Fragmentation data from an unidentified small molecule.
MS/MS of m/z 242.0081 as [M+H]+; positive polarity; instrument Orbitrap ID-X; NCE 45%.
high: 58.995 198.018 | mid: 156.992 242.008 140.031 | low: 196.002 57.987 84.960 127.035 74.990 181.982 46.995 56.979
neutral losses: CO2 (carbon dioxide) to 198.018
formula: C10H5F2NO2S
groups: carboxylic acid, benzene ring, thiazole, aryl fluoride
smiles: O=C(O)c1cnc(-c2ccc(F)c(F)c2)s1
